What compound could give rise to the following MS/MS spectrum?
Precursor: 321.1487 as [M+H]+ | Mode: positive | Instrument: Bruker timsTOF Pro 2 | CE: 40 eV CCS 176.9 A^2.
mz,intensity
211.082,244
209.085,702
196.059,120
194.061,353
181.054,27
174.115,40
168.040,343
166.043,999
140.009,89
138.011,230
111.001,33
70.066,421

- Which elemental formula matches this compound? C16H21ClN4O
- SMILES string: CC(C)c1nnc(CN2CCN(c3cccc(Cl)c3)CC2)o1
